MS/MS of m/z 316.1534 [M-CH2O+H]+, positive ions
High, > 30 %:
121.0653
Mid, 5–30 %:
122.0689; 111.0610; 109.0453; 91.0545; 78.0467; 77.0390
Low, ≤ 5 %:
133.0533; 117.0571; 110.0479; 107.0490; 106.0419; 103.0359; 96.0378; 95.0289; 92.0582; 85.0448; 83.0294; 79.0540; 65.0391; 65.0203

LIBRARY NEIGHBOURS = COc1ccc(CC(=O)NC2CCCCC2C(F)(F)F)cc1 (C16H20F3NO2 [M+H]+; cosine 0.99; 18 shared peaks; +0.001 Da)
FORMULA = C19H23NO5
FRAGMENTS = 121.0653 C8H9O+, 91.0545 C7H7+, 77.0390 C6H5+
RDBE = 9
SMILES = COc1ccc(C(=O)N(CCO)Cc2ccc(OC)cc2OC)cc1
NAME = N-[(2,4-dimethoxyphenyl)methyl]-N-(2-hydroxyethyl)-4-methoxybenzamide
INSTRUMENT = Bruker timsTOF Pro 2
COLLISION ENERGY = 60 eV
CCS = 168.7
